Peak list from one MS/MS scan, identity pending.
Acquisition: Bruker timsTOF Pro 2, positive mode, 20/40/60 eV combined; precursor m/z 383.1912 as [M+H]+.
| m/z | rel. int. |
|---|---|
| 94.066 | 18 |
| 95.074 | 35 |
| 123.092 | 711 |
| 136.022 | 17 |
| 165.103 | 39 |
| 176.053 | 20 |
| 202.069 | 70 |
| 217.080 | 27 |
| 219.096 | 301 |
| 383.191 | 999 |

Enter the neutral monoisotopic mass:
382.1827
Which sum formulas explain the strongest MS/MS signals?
219.096 C12H15N2S+, 202.069 C12H12NS+, 165.103 C9H13N2O+, 123.092 C7H11N2+, 95.074 C6H9N+
Proposed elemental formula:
C21H26N4OS
Candidate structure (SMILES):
Cc1nn(C)c(C)c1CCC(=O)N1CCC(c2nc3ccccc3s2)CC1
